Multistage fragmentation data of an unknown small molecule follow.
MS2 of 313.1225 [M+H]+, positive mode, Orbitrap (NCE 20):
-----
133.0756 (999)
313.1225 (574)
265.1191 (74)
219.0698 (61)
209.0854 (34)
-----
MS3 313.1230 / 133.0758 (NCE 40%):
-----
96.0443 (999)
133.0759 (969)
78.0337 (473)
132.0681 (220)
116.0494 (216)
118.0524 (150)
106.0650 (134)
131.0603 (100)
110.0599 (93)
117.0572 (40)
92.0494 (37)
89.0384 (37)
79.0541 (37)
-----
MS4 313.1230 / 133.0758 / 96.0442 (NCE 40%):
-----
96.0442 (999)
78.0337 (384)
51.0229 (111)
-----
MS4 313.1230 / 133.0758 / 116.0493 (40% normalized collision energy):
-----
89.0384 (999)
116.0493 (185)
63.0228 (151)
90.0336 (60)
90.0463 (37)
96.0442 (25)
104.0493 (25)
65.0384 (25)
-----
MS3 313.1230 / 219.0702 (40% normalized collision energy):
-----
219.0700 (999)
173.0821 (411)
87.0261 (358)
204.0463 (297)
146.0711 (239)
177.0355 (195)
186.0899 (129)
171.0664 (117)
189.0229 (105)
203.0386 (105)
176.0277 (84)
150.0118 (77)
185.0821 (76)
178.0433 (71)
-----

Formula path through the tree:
C15H17N6S+, minus C7H8N4S gives C8H9N2+, minus H3N gives C8H6N+
C15H17N6S+, minus C5H6N2 gives C10H11N4S+
1. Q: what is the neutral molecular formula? C15H16N6S
2. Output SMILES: C1C(N(C)c2nc(SC)ncc2C#N)CN1c1ccccn1
